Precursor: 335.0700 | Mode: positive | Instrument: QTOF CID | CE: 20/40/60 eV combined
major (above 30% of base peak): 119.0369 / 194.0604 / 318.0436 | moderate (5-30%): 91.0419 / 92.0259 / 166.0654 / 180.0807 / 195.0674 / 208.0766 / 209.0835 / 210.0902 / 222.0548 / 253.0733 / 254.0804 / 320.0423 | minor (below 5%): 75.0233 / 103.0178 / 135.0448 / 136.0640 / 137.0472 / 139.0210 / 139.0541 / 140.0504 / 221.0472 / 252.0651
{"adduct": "[M+H]+", "formula": "C15H14N2O5S", "smiles": "COC(=O)c1ccc(S(=O)(=O)Nc2ccccc2C(N)=O)cc1"}
